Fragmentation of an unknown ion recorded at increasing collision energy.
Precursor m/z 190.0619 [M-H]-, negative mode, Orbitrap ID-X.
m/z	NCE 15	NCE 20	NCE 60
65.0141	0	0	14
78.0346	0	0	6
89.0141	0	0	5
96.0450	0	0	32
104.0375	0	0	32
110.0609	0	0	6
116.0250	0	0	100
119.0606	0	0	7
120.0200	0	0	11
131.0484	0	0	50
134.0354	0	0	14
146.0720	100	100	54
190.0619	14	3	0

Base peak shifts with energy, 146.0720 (C8H8N3-) first, then 116.0250 (C6H2N3-) at the top of the ramp.
FRAGMENTS	146.0720 C8H8N3-, 134.0354 C6H4N3O-, 131.0484 C7H5N3-, 116.0250 C6H2N3-
FORMULA	C9H9N3O2
SMILES	c1c(C)nc2c(cnn2C)c1C(=O)O
